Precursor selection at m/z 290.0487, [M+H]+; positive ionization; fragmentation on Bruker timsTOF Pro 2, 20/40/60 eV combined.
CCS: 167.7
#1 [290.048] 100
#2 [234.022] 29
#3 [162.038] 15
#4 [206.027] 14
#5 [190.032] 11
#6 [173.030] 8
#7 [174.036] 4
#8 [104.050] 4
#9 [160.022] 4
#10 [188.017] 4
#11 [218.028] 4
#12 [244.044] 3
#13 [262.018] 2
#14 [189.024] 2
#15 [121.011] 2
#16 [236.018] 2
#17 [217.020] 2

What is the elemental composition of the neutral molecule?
C14H11NO4S
Peak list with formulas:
234.022 C11H8NO3S+, 190.032 C10H8NOS+, 188.017 C10H6NOS+, 174.036 C10H8NS+, 173.030 C10H7NS+
Molecular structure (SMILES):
O=C(O)c1cnc(C=Cc2ccc3c(c2)OCCO3)s1
Which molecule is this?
2-[2-(2,3-dihydro-1,4-benzodioxin-6-yl)ethenyl]-1,3-thiazole-5-carboxylic acid
